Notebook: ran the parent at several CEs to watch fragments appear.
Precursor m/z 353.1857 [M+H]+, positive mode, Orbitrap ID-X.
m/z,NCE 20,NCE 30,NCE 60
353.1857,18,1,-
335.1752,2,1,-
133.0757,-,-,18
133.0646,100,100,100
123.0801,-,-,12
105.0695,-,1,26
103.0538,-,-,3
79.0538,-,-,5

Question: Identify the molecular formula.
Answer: C21H24N2O3
Question: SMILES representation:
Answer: COc1ccc(N2CC(CNC(=O)c3ccc(C)c(C)c3)CC2=O)cc1
